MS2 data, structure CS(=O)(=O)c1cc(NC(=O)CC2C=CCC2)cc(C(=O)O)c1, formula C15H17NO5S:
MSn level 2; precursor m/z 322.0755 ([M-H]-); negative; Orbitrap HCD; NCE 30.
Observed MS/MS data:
SMALL PEAKS (≤ 5 %): [263.0612]
MID-SIZE PEAKS (5–30 %): [63.9619 / 170.0276 / 198.0920 / 215.0944]
BIG PEAKS (> 30 %): [78.9854 / 278.0854]
